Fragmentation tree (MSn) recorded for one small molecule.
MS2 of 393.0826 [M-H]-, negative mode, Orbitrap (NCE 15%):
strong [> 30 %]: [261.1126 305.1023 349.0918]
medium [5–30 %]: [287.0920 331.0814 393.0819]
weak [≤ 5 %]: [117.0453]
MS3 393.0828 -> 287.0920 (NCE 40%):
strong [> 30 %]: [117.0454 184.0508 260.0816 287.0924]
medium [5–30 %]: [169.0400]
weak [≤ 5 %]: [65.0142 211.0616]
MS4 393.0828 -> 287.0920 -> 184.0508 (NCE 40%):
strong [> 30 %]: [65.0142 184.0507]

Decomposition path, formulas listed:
C19H13N4O6- -(C2H2O5)-> C17H11N4O- -(C7H5N)-> C10H6N3O-
MolecularFormula: C19H14N4O6. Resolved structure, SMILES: O=C(O)c1cc(Nc2ccccc2C(=O)O)nc(Nc2ccccc2C(=O)O)n1.
